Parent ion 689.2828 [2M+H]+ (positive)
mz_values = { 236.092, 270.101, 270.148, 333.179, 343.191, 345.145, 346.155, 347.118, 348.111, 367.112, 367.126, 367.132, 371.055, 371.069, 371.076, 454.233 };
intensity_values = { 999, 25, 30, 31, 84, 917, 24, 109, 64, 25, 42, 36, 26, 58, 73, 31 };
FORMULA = C18H20N2O5
FRAGMENTS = 345.145 C18H21N2O5+, 236.092 C12H14NO4+
GROUPS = carboxylic acid, amide, benzene ring, pyrrolidine
SMILES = Cc1noc(C)c1COc1ccccc1C(=O)N1CCC(C(=O)O)C1
NAME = 1-{2-[(3,5-dimethyl-1,2-oxazol-4-yl)methoxy]benzoyl}pyrrolidine-3-carboxylic acid
INSTRUMENT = Bruker timsTOF Pro 2
COLLISION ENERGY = 20 eV
CCS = 245.6
